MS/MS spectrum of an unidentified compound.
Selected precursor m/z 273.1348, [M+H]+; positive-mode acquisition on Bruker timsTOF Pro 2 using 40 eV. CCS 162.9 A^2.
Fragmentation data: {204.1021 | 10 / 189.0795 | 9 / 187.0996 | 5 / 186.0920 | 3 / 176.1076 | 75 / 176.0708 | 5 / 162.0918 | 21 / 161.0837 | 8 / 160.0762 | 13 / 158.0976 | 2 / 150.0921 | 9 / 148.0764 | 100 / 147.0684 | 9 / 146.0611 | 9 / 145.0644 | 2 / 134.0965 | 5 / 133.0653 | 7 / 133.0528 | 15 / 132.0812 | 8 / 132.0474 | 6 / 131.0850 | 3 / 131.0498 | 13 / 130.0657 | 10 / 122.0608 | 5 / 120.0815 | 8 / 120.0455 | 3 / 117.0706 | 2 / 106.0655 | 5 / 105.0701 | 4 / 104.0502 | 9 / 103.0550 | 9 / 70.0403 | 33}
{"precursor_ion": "C14H17N4O2+", "formula": "C14H16N4O2", "rdbe": "9", "groups": "amide, phenol, benzene ring", "smiles": "CC(C(=O)N1CCCc2cccc(O)c21)n1cncn1"}
